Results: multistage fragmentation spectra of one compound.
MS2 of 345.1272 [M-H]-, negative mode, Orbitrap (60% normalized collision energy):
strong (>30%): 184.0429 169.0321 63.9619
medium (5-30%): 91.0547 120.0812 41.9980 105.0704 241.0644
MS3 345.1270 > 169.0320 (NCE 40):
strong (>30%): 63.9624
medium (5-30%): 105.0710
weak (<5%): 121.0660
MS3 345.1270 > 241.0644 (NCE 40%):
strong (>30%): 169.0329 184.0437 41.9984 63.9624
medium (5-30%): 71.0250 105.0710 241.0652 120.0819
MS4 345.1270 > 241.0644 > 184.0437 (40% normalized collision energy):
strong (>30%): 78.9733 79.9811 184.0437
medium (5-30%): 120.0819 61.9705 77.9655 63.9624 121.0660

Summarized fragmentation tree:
C18H21N2O3S- -(C10H12N2O)-> C8H9O2S-
C18H21N2O3S- -(C8H8)-> C10H13N2O3S- -(C2H3NO)-> C8H10NO2S-
Q: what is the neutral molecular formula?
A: C18H22N2O3S
Q: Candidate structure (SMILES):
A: Cc1ccc(C)c(S(=O)(=O)NCC(=O)NCCc2ccccc2)c1
